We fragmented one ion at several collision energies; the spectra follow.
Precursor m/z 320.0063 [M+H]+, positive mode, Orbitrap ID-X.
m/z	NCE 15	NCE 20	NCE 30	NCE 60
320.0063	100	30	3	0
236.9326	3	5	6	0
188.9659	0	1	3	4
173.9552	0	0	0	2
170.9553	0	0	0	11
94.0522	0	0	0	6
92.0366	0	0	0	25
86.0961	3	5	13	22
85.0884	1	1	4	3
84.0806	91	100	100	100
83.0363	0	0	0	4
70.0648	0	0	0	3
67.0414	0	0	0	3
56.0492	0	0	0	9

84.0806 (C5H10N+) becomes the base peak at high energy, while 320.0063 (C10H15BrN3O2S+) holds that role at low energy.
Fragments	170.9553 C5H4BrN2+; 92.0366 C5H4N2+; 86.0961 C5H12N+; 84.0806 C5H10N+
Formula	C10H14BrN3O2S
Smiles	Nc1ncc(Br)cc1S(=O)(=O)N1CCCCC1
